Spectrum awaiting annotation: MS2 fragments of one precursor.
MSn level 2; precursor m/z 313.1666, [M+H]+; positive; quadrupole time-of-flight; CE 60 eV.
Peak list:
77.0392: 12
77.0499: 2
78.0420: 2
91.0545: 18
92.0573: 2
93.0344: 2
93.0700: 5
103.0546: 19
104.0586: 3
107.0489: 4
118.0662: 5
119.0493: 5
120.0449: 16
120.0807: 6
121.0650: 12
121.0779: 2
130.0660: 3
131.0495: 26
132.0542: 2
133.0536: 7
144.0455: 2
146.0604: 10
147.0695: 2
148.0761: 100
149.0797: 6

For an [M+H]+ ion, the uncharged species has mass 313.1666 - 1.0073 = 312.1593 Da.
Elemental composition C17H20N4O2 (+2.2 ppm, RDBE 10), picked from 31 formulas within 10 ppm.
Top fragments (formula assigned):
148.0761 C9H10NO+, loss of C8H11N3O
131.0495 C9H7O+, loss of C8H14N4O
121.0650 C8H9O+, loss of C9H12N4O
120.0449 C7H6NO+, loss of C10H15N3O
103.0546 C8H7+, loss of C9H14N4O2
91.0545 C7H7+, loss of C10H14N4O2; benzyl/tropylium
77.0392 C6H5+, loss of C11H16N4O2; phenyl
Fragment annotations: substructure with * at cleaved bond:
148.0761 *C1NCCOc2ccccc21
121.0650 *CCOc1ccccc1*
77.0392 *c1ccccc1*
Our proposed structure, O=C(Nc1cnn(C2CCC2)c1)C1NCCOc2ccccc21, matches the formula C17H20N4O2.
